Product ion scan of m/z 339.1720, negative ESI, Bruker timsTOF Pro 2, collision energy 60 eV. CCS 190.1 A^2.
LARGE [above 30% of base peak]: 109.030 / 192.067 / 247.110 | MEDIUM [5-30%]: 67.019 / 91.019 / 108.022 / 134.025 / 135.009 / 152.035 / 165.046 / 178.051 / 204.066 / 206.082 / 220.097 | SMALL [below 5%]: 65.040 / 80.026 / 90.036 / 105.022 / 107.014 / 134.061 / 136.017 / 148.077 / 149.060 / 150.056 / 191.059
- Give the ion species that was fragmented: [M-H]-
- What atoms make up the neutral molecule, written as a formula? C20H24N2O3
- SMILES: c1ccccc1CN1CCCC(CNC(=O)c2ccc(O)cc2O)C1
